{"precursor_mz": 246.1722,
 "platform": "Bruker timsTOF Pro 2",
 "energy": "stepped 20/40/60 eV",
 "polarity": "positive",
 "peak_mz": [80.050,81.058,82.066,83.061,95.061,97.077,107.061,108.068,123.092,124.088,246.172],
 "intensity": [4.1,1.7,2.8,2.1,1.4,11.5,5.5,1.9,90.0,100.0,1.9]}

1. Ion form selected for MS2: [M+H]+
2. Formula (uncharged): C13H19N5
3. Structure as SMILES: Cc1cnc(C)c(NC(C)c2cnn(C)c2C)n1
